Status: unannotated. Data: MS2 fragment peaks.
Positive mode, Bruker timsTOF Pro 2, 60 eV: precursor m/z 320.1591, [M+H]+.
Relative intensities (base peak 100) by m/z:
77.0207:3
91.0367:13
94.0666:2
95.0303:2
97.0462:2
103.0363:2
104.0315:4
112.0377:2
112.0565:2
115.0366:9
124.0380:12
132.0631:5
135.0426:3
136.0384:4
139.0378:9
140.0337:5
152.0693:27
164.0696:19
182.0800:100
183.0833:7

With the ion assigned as [M+H]+, the free molecule has mass 320.1591 - 1.0073 = 319.1518.
Accurate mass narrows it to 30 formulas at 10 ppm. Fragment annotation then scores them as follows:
C14H20F3N3O2 +3.3 ppm, 100%
C14H23F2N3OS -3.7 ppm, 97%
C12H17N9O2 +4.1 ppm, 92%
C19H20F3N -9.3 ppm, 97%
The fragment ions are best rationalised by C14H20F3N3O2 (delta +3.3 ppm, RDBE 5).
Proposed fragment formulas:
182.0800 C7H11F3NO+, loss of C7H10N2O
152.0693 C6H9F3N+, loss of C8H12N2O2
140.0337 C4H5F3NO+, loss of C10H16N2O
139.0378 C5H6F3O+, loss of C9H15N3O
124.0380 C4H5F3N+, loss of C10H16N2O2
115.0366 C3H6F3O+, loss of C11H15N3O
91.0367 C4H5F2+, loss of C10H16FN3O2
Identification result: 1-[(3-cyclopentyl-1,2,4-oxadiazol-5-yl)methyl]-3-(trifluoromethyl)piperidin-3-ol (C14H20F3N3O2) with SMILES OC1(C(F)(F)F)CCCN(Cc2nc(C3CCCC3)no2)C1.
